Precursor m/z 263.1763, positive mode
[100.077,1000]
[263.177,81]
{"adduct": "[M+H]+", "candidate_formulas": "C8H22N8S (+0.8 ppm), C13H27O3P (-2.9 ppm), C15H22N2O2 (+3.4 ppm), C10H23ClN6 (+6.7 ppm), C12H26N2O2S (-9.4 ppm); 8 CHNOPSFCl formulas within 10 ppm", "formula": "C15H22N2O2", "precursor_ion": "C15H23N2O2+", "fragments": "100.077 C5H10NO+", "diagnostic_ions": "100.077 = methylene-morpholinium", "rdbe": "6", "groups": "amide; tertiary amine; benzene ring; morpholine", "smiles": "C1CN(C)C(C(=O)Nc2ccc(C(C)C)cc2)CO1", "instrument": "Bruker timsTOF Pro 2", "collision_energy": "20 eV", "ccs": "165.2"}
